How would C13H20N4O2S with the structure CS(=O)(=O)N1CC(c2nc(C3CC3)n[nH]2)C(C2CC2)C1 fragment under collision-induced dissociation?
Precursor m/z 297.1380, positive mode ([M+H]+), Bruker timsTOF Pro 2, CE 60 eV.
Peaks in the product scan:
m/z 80.050 (I=57)
m/z 94.065 (I=35)
m/z 95.061 (I=34)
m/z 105.045 (I=29)
m/z 107.061 (I=32)
m/z 110.071 (I=41)
m/z 122.071 (I=43)
m/z 123.079 (I=28)
m/z 136.088 (I=69)
m/z 148.088 (I=50)
m/z 160.088 (I=92)
m/z 162.103 (I=41)
m/z 174.103 (I=100)
m/z 175.098 (I=25)
m/z 176.118 (I=37)
m/z 189.114 (I=62)
